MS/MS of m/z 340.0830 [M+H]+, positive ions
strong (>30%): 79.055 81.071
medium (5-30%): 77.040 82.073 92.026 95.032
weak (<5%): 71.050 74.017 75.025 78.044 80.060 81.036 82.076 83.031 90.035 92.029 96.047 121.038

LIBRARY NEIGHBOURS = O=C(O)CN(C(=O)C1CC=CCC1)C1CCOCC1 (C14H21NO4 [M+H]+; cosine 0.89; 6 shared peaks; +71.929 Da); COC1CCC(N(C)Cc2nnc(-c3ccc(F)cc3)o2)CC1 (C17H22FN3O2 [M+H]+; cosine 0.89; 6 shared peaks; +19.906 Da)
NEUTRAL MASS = 339.0752
CANDIDATE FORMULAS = C13H16F3NO4S (+1.5 ppm), C7H17F3N5O3PS (+4.5 ppm), C13H13F4NO5 (+8.1 ppm), C8H15Cl2N9O2 (+9.3 ppm), C10H12F3N5O5 (-9.8 ppm); 87 CHNOPSFCl formulas within 10 ppm
FORMULA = C13H16F3NO4S
FRAGMENTS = 92.026 C6H4O+; 81.071 C6H9+; 71.050 C4H7O+
SMILES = O=S(=O)(NC1CCCOCC1)c1ccccc1OC(F)(F)F
INSTRUMENT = Bruker timsTOF Pro 2
COLLISION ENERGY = 60 eV
CCS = 161.7
